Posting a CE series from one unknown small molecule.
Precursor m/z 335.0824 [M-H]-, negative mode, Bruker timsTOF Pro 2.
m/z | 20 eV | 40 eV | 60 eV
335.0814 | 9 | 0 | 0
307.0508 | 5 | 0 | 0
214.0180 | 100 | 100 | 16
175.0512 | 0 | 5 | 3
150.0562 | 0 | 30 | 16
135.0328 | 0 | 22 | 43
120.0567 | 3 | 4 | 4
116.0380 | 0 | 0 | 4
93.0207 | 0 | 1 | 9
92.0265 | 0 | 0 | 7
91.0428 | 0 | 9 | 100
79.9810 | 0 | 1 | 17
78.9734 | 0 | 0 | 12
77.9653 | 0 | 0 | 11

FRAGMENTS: 214.0180 C8H8NO4S-, 79.9810 H2NO2S-, 78.9734 HNO2S-, 77.9653 NO2S-
FORMULA: C14H16N4O4S
SMILES: COC(=O)c1cccc(S(=O)(=O)NC2(c3nnc[nH]3)CCC2)c1
